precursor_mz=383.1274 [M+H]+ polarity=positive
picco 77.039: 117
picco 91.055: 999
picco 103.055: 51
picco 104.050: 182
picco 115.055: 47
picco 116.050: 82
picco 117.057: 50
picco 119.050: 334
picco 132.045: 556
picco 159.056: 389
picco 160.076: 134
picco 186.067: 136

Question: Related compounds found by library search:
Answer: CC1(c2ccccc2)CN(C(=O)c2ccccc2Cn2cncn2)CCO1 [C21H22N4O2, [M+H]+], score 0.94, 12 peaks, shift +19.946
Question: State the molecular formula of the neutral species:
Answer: C20H19ClN4O2
Question: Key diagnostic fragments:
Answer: 91.055 = benzyl/tropylium; 77.039 = phenyl
Question: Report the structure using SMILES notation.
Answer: C(=O)(c1ccccc1Cn1cncn1)N1CCOC(c2cccc(Cl)c2)C1
Question: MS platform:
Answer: Bruker timsTOF Pro 2
Question: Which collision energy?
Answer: 60 eV
Question: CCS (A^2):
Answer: 184.1
